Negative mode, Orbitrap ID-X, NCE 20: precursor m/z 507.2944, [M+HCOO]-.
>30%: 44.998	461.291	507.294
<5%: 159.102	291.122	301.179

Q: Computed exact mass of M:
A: 462.2981
Q: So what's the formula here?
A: C27H42O6
Q: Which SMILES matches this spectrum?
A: CC(C)(O)CCC(O)C(C)(O)C1CC=C2C3=C(CCC21C)C1(C)CC(O)C(O)CC1C(=O)C3
Q: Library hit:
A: Podecdysone B
